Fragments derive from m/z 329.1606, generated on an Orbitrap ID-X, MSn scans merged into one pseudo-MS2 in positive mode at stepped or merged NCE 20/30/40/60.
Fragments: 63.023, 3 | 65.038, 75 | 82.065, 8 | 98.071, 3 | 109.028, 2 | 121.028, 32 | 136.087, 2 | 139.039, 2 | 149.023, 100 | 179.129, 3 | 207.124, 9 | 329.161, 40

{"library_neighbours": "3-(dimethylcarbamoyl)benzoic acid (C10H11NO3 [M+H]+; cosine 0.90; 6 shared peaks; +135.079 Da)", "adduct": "[M+H]+", "candidate_formulas": "C17H20N4O3 (-0.7 ppm), C17H28O2S2 (+0.8 ppm), C17H23ClF2N2 (+4.7 ppm); 23 CHNOPSFCl formulas within 5 ppm", "formula": "C17H20N4O3", "smiles": "C(=O)(c1ccc2c(c1)OCO2)N1CCC(c2nncn2CC)CC1"}
